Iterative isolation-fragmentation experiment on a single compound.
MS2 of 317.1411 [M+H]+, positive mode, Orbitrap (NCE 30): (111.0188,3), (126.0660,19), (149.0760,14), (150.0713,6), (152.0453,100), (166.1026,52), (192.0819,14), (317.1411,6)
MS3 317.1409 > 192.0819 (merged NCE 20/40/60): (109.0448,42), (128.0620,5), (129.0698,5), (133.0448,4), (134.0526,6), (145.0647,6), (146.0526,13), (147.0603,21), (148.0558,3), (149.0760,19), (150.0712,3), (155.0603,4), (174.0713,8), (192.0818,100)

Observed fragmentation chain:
C16H18FN4O2+ -(C5H7N3O)-> C11H11FNO+
FORMULA: C16H17FN4O2
SMILES: COc1cc(NC(=O)N2CCc3cccc(F)c3C2C)ncn1
